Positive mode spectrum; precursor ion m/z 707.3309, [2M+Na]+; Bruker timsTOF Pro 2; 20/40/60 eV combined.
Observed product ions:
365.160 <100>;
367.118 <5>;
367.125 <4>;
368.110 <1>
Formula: C18H22N4O3
